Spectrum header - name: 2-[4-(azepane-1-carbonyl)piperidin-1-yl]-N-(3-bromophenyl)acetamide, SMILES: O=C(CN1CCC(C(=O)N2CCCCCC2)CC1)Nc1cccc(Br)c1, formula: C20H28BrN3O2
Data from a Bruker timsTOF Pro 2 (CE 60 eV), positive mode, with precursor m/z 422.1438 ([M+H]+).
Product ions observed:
96.081 = 100,
124.076 = 45,
194.155 = 37,
126.092 = 31,
223.181 = 17,
95.073 = 15,
180.139 = 14,
183.977 = 11,
98.097 = 10,
94.065 = 9,
100.112 = 9,
106.066 = 8,
112.113 = 7,
93.057 = 5,
108.081 = 4,
84.081 = 4,
80.050 = 3,
81.057 = 3,
79.055 = 2
CCS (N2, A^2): 202.1
